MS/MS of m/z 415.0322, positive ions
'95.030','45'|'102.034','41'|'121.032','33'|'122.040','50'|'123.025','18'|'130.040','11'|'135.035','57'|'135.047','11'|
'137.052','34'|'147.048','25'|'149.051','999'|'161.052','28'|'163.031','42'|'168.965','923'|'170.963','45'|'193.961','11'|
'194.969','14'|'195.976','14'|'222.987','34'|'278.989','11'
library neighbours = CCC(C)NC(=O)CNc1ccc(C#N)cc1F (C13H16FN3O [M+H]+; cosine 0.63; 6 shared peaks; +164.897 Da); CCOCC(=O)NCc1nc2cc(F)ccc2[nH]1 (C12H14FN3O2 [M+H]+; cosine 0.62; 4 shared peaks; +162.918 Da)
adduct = [M+H]+
formula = C17H12BrFN6O
smiles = o1nc(-c2ccccc2F)nc1Cn1nnnc1Cc1ccc(Br)cc1
instrument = Bruker timsTOF Pro 2
collision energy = 40 eV
ccs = 192.7
